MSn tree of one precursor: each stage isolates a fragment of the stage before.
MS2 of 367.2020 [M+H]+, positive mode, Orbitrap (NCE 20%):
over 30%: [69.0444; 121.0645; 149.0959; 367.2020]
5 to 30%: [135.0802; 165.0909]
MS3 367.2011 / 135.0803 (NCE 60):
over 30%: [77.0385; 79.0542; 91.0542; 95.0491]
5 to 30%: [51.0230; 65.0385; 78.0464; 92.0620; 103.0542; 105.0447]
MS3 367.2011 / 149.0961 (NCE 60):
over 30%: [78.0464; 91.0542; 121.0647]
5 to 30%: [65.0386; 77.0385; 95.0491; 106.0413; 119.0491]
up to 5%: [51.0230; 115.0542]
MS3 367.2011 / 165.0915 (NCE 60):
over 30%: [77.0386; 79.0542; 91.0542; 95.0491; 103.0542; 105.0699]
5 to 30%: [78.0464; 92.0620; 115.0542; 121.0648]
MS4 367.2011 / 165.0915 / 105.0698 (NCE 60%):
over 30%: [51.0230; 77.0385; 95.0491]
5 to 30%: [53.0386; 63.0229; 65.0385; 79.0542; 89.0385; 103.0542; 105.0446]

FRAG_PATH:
C22H27N2O3+, minus C13H16N2O2 gives C9H11O+
C22H27N2O3+, minus C12H14N2O2 gives C10H13O+
C22H27N2O3+, minus C12H14N2O gives C10H13O2+, minus C2H4O2 gives C8H9+
Q: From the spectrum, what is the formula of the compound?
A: C22H26N2O3
Q: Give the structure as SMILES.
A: COc1ccc(CCCOC(Cn2ccnc2)c2ccc(OC)cc2)cc1
